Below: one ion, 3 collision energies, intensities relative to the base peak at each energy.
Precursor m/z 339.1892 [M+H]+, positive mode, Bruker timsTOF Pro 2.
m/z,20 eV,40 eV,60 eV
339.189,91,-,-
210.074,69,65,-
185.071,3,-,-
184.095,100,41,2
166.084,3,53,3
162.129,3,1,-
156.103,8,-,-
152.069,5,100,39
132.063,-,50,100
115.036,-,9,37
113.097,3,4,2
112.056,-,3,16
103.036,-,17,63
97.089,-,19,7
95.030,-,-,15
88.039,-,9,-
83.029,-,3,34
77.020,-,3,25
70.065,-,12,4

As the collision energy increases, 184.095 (C7H13F3NO+) gives way to 132.063 (C6H8F2N+) as the dominant ion.
fragments: 210.074 C8H11F3NO2+, 184.095 C7H13F3NO+, 166.084 C7H11F3N+, 152.069 C6H9F3N+, 132.063 C6H8F2N+, 115.036 C3H6F3O+, 103.036 C5H5F2+, 97.089 C6H11N+
formula: C15H25F3N2O3
smiles: COC1(C(F)(F)F)CCN(C(=O)NCCC2CCOCC2)CC1
